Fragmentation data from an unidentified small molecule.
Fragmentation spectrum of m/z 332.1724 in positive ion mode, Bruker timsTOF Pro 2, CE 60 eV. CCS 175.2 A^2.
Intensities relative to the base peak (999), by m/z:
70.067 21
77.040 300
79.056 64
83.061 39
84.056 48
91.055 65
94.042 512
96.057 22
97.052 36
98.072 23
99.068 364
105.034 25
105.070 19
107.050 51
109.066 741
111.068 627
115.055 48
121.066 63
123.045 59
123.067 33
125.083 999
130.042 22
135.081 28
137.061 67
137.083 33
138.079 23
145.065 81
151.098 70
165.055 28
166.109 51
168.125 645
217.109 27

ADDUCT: [M+H]+
NEUTRAL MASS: 331.1644
PRECURSOR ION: C16H22N5O3+
FRAGMENTS: 168.125 C7H14N5+; 125.083 C5H9N4+; 109.066 C7H9O+
DIAGNOSTIC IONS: 91.055 = benzyl/tropylium; 77.040 = phenyl
FORMULA: C16H21N5O3
RDBE: 9
GROUPS: carboxylic acid; methoxy; tertiary amine; aniline nitrogen; benzene ring; piperazine
SMILES: COc1cccc(C(C(=O)O)N2CCN(c3nncn3C)CC2)c1
